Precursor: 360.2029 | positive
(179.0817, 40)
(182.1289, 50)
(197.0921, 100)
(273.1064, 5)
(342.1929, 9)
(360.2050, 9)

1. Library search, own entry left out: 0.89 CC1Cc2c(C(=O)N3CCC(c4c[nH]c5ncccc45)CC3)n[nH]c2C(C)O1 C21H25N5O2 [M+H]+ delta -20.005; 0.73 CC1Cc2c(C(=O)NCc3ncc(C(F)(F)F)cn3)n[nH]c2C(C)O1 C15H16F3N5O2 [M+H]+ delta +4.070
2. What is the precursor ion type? [M+H]+
3. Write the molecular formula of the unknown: C18H25N5O3
4. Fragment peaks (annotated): 342.1929 C18H24N5O2+; 182.1289 C9H16N3O+; 179.0817 C9H11N2O2+
5. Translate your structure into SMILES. Cc1noc(C2(C)CCN(C(=O)c3n[nH]c4c3CC(C)OC4C)CC2)n1
6. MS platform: Orbitrap ID-X
7. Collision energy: NCE 30%
